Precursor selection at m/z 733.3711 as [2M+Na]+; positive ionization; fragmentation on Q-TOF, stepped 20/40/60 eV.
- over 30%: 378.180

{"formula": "C20H25N3O3", "precursor_ion": "C40H50N6NaO6+", "fragments": "378.180 C20H25N3NaO3+"}
